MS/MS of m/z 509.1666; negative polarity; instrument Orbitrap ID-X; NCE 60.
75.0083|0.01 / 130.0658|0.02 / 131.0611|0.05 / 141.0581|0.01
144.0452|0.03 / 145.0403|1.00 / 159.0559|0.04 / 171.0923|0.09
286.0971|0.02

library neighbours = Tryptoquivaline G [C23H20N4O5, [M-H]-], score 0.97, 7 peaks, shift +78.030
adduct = [M+HCOO]-
candidate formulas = C13H26F2N6O10 (+1.2 ppm), C15H32N2O12S (+1.7 ppm), C24H24N4O6 (-2.6 ppm), C20H34ClN2O4PS (+4.0 ppm), C20H28N6O3S2 (+4.2 ppm); 138 CHNOPSFCl formulas within 5 ppm
formula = C24H24N4O6
class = Amino acids, peptides, and analogues
smiles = COC(=O)C(CC1(O)c2ccccc2N2C(=O)C(C)(C)N(O)C21)n1cnc2ccccc2c1=O
name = Tryptoquivaline R
